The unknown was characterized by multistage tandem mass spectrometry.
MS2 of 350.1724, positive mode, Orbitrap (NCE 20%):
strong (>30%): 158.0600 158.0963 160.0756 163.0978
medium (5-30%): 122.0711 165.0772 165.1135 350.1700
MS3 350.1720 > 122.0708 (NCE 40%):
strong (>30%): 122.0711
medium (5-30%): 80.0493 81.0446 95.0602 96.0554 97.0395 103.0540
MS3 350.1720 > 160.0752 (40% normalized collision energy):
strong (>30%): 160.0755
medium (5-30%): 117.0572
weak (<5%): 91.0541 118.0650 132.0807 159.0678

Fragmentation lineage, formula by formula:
C18H20N7O+ -(C12H12N4O)-> C6H8N3+
Q: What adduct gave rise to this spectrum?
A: [M+H]+
Q: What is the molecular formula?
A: C18H19N7O
Q: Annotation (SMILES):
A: Cc1ccc(-n2cc(C(=O)N3CCN(c4ncccn4)CC3)nn2)cc1
